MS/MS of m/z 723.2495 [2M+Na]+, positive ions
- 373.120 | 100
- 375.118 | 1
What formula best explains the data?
C17H22N2O4S
Which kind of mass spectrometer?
Bruker timsTOF Pro 2
Energy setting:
60 eV
CCS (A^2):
250.6
